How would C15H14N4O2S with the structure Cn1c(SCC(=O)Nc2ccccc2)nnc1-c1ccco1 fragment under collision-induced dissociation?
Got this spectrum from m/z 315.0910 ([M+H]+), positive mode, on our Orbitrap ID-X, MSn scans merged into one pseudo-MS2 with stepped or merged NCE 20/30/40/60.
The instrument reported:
+++ (30-100%)	94.0286 95.0126 108.0442 121.0395 222.0332
++ (5-30%)	53.0385 81.0334 93.0208 106.0648 149.0344 180.0225 194.0382 315.0912
+ (0-5%)	65.0259 66.0337 182.0383
